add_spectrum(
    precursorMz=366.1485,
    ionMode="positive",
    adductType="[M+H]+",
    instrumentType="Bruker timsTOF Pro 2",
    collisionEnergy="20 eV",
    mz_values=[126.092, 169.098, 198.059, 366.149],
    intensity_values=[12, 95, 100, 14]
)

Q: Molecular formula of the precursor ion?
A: C17H24N3O4S+
Q: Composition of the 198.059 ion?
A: C9H12NO2S+
Q: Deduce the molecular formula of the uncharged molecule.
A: C17H23N3O4S
Q: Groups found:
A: lactam; sulfone; urea; benzene ring
Q: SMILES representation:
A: CC(CN1CCCC1=O)NC(=O)N1CCS(=O)(=O)c2ccccc2C1
